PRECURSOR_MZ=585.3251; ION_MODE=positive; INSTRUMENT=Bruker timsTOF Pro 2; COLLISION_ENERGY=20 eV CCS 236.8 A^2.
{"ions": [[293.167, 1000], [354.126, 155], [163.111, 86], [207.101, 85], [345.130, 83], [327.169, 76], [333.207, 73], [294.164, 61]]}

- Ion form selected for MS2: [2M+H]+
- Enter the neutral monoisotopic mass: 292.1587
- Composition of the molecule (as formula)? C16H21FN2O2
- Which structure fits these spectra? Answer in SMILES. O=C(NC1CC(c2ccccc2)C1)N1CCC(F)(CO)C1
